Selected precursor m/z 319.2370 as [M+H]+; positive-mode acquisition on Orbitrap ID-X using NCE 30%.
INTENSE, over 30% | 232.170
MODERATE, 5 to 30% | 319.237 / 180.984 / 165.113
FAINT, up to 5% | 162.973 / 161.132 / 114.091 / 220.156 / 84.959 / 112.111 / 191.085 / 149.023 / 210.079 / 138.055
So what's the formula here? C19H30N2O2
Output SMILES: CC(C)Cc1ccc(C(C)C(=O)NCCN2CCOCC2)cc1
